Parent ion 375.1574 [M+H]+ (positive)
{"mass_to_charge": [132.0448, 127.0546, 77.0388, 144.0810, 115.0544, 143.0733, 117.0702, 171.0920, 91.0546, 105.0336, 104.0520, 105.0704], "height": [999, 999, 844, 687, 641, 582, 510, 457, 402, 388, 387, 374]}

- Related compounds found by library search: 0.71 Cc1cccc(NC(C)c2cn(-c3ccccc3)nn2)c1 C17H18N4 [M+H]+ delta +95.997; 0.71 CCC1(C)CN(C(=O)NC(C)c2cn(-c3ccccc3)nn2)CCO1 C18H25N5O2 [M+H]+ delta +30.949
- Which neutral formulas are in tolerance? C10H27N6O5PS (0.0 ppm), C10H25ClFN8O2P (-2.5 ppm), C20H18N6O2 (+2.7 ppm), C14H23FN6O3S (-9.4 ppm); 102 CHNOPSFCl formulas within 10 ppm
- Candidate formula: C20H18N6O2
- Which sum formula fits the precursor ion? C20H19N6O2+
- Loss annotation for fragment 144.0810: C10H9N5O2
- Which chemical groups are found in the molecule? amide; benzene ring; pyrazole
- Structure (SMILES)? C(c1ccccc1CNC(=O)Cn1nnc2ccccc2c1=O)n1cccn1
- Which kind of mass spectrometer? Bruker timsTOF Pro 2
- Which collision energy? 60 eV
- CCS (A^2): 181.7
